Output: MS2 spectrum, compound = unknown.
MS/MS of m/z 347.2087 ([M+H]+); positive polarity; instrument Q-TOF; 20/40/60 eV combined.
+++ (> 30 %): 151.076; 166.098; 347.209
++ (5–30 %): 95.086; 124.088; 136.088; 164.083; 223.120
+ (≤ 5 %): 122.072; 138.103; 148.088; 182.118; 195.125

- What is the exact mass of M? 346.2005
- Which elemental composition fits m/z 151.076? C9H11O2+
- Formula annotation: C18H26N4O3
- Detected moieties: amide, furan
- Proposed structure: [nH]1nc(C)nc1C1CCOC1CN(C)C(=O)c1cc(CC)c(CC)o1
- Can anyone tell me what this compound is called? 4,5-diethyl-N-methyl-N-{[(2S,3S)-3-(3-methyl-1H-1,2,4-triazol-5-yl)oxolan-2-yl]methyl}furan-2-carboxamide
